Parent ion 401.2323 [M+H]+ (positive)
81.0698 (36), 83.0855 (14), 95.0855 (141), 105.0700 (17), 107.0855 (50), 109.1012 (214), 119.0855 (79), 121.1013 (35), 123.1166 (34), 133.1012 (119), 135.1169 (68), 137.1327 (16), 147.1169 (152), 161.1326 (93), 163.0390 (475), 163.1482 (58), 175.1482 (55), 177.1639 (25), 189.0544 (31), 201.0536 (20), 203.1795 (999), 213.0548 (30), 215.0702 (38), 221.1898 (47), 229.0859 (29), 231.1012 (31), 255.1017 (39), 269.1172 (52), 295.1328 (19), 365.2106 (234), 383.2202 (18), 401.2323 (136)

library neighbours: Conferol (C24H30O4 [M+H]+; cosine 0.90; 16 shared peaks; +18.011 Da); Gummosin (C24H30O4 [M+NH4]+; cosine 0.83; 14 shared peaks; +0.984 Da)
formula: C24H32O5
fragments: 365.2106 C24H29O3+, 203.1795 C15H23+, 163.0390 C9H7O3+, 147.1169 C11H15+, 109.1012 C8H13+
smiles: CC1(O)CCC2C(C)(C)C(O)CCC2(C)C1COc1ccc2ccc(=O)oc2c1
name: 7-[(2,6-dihydroxy-2,5,5,8a-tetramethyl-3,4,4a,6,7,8-hexahydro-1H-naphthalen-1-yl)methoxy]chromen-2-one
main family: Apiaceae
instrument: Orbitrap ID-X
collision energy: NCE 20
